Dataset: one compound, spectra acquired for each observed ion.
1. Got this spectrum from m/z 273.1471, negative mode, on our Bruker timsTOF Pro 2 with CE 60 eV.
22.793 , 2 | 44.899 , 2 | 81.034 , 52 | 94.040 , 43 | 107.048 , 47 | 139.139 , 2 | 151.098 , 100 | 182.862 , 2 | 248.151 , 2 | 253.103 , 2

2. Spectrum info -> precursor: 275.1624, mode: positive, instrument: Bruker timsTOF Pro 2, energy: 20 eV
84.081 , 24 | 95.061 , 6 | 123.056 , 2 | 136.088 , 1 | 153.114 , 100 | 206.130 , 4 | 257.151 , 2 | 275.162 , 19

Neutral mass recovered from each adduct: 274.1544 from 273.1471 as [M-H]-; 274.1551 from 275.1624 as [M+H]+.
- Composition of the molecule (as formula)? C13H18N6O
- Determine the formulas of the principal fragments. from the [M+H]+ precursor, 206.130 C11H16N3O+; 153.114 C7H13N4+; 95.061 C5H7N2+; 84.081 C5H10N+
- Structure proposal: Cn1cc(CC(=O)N2CCCCC2c2nc[nH]n2)cn1
